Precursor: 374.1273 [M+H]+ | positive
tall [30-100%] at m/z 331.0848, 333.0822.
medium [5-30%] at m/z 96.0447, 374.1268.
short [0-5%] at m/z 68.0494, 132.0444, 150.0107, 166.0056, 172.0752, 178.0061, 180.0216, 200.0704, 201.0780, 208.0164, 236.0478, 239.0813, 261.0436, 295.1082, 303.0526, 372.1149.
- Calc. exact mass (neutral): 373.1193
- Formula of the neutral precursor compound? C19H20ClN3O3
- Fragment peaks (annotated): 331.0848 C17H16ClN2O3+
- What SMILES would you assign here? CN1CCc2nc(C=Cc3cc(Cl)c4c(c3)OCCCO4)[nH]c(=O)c2C1
- Instrument: Bruker timsTOF Pro 2
- Collision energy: 20/40/60 eV combined
- CCS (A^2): 204.6
